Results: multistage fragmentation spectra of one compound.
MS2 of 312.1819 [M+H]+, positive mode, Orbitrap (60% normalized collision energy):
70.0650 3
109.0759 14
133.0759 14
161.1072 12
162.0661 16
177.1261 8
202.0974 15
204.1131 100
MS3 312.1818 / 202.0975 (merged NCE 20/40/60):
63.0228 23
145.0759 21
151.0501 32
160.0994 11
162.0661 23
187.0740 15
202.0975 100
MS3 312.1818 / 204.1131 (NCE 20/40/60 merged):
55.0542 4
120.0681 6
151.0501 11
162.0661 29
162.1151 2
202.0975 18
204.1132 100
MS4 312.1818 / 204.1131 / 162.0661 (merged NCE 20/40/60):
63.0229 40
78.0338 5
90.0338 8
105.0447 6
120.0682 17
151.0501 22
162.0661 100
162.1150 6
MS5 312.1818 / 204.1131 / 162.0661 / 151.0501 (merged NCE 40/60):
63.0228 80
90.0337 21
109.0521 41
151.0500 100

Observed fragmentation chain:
C17H22N5O+, minus C6H10N2 gives C11H12N3O+
C17H22N5O+, minus C6H8N2 gives C11H14N3O+, minus C3H6 gives C8H8N3O+
{"formula": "C17H21N5O", "smiles": "c1(CC)cc(C(=O)NCc2ccnc(N3CCCC3)c2)ncn1"}
